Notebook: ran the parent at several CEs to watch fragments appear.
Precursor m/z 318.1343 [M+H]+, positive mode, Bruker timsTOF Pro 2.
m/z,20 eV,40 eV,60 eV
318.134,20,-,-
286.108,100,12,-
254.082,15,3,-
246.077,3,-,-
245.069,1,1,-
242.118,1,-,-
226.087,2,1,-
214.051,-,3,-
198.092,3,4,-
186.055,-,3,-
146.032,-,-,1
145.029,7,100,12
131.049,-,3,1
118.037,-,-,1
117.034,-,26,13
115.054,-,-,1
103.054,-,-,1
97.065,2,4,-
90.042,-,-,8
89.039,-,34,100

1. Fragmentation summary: 286.108 C16H16NO4+; 254.082 C15H12NO3+; 145.029 C9H5O2+; 117.034 C8H5O+
2. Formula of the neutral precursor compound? C17H19NO5
3. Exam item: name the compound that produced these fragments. 3-[(2S,4S)-4-methoxy-2-(methoxymethyl)pyrrolidine-1-carbonyl]-1H-isochromen-1-one
4. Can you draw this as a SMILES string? COCC1CC(OC)CN1C(=O)c1cc2ccccc2c(=O)o1
